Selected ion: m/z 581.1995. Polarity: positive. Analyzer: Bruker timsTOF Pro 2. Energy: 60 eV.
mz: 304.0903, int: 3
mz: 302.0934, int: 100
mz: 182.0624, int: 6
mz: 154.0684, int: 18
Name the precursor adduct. [2M+Na]+
Neutral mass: 279.1041
Anyone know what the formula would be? C13H17N3O2S
Any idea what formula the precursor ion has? C26H34N6NaO4S2+
Major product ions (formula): 302.0934 C13H17N3NaO2S+, 182.0624 C9H12NOS+, 154.0684 C8H12NS+
Substructures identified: thiazole
Can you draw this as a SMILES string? CCc1nc(Cn2c3c(sc2=O)CC(C)CC3)no1
